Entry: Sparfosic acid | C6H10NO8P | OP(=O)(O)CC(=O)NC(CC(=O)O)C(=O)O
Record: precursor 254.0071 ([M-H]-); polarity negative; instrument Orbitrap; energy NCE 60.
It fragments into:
Peak m/z|rel. int. %
71.0135|3
76.9793|3
78.9586|100
88.0400|12
94.9900|2
115.0033|3
132.0298|3
